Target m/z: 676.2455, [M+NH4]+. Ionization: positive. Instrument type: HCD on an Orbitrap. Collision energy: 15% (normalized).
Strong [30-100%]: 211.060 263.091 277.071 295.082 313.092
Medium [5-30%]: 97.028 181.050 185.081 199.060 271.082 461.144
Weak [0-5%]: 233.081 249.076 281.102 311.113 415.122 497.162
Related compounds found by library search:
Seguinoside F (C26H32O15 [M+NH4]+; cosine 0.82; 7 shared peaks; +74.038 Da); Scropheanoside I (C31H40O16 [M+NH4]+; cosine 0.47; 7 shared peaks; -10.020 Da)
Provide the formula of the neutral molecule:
C29H38O17
Major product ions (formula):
313.092 C14H17O8+; 295.082 C14H15O7+; 277.071 C14H13O6+; 271.082 C12H15O7+; 263.091 C14H15O5+; 211.060 C10H11O5+; 185.081 C9H13O4+; 181.050 C9H9O4+
What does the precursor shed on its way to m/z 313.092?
C15H25NO9
Chemotaxonomic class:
Phenylpropanoids and polyketides > Tannins > Hydrolyzable tannins
Any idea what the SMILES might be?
COc1cc(C(=O)OCC2(O)COC(OCC3OC(Oc4c(OC)cc(CO)cc4OC)C(O)C(O)C3O)C2O)cc(OC)c1O
